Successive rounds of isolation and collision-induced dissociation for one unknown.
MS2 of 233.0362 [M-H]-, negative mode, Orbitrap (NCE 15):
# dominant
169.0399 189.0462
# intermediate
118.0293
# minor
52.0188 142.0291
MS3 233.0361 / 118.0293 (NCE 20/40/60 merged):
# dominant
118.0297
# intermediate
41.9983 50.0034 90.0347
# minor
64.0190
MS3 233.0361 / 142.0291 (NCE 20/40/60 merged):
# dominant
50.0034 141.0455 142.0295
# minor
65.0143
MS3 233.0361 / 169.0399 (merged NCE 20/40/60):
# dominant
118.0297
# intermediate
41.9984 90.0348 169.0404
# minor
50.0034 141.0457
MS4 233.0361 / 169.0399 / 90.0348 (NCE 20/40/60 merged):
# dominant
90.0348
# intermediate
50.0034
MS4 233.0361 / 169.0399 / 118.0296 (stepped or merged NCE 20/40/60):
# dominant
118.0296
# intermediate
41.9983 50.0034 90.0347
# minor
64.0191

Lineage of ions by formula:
C11H6FN2O3-, minus CHFO2 gives C10H5N2O-, minus C3HN gives C7H4NO-
- Formula: C11H7FN2O3
- Identify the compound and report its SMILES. O=C(O)c1ccc(=O)n(-c2ccccc2F)n1
- Putative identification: 1-(2-FLUOROPHENYL)-6-OXO-1,6-DIHYDROPYRIDAZINE-3-CARBOXYLIC ACID
